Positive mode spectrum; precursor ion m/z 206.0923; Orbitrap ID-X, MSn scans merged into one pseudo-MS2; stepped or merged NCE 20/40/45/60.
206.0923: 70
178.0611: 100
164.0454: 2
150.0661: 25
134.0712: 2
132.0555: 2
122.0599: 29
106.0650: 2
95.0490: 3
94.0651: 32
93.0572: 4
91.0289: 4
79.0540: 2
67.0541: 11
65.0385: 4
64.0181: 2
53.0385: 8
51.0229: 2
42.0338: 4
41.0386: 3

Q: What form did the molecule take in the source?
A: [M+H]+
Q: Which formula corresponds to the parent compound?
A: C10H11N3O2
Q: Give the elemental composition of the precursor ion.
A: C10H12N3O2+
Q: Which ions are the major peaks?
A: 178.0611 C8H8N3O2+, 150.0661 C7H8N3O+
Q: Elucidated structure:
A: CCn1ncc2c(C(=O)O)cc(C)nc21
